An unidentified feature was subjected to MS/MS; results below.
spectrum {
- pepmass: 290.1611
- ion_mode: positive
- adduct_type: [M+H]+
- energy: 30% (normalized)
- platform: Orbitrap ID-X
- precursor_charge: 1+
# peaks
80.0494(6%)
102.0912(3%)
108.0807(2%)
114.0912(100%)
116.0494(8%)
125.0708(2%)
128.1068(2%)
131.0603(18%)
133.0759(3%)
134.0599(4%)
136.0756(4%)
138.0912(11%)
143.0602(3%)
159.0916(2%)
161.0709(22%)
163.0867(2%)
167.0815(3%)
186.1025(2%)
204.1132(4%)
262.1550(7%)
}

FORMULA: C14H19N5O2
GROUPS: alcohol; tertiary amine; pyridine; morpholine
SMILES: CC1COCCN1Cc1cn(-c2ccnc(CO)c2)nn1
